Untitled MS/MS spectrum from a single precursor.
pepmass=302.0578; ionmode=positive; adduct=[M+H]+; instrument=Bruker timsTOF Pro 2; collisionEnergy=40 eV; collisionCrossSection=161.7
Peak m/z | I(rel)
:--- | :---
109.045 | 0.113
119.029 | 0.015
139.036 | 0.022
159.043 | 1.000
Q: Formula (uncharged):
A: C12H10F3N3OS
Q: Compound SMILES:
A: CN(Cc1cccc(C(F)(F)F)c1)C(=O)c1cnsn1
Q: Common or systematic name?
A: N-methyl-N-{[3-(trifluoromethyl)phenyl]methyl}-1,2,5-thiadiazole-3-carboxamide
